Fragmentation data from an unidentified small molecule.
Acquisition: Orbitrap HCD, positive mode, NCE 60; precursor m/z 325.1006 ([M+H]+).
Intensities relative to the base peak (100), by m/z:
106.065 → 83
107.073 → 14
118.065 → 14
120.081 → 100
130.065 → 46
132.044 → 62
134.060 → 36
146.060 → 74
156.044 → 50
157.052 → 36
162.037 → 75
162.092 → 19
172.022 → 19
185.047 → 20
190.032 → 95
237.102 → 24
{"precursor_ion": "C18H17N2O2S+", "formula": "C18H16N2O2S", "groups": "lactam; thioether; benzene ring", "name": "2,4'-dioxo-3'-(4-methylphenyl)-spiro[indoline-3,2'-[1,3]-thiazinane]", "smiles": "Cc1ccc(N2C(=O)CCSC23C(=O)Nc2ccccc23)cc1"}
